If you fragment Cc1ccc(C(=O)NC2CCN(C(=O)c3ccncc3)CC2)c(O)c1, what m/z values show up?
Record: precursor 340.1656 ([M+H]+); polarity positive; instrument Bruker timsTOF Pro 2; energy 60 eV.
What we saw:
# m/z	intensidade	atribuição
80.050	100	C5H6N+
94.065	38	C6H8N+
135.044	33	C8H7O2+
135.092	27	C8H11N2+
206.129	26	C11H16N3O+
108.045	22	C6H6NO+
107.050	16	C7H7O+
79.042	14	C5H5N+
77.039	12	C6H5+
135.056	12	C7H7N2O+
106.029	7	C6H4NO+
122.060	7	C7H8NO+
163.087	7	C9H11N2O+
78.034	7	C5H4N+
93.058	6	C6H7N+
79.055	6	C6H7+
134.061	6	C8H8NO+
106.066	5	C7H8N+
107.073	5	C7H9N+
CCS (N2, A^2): 189.9
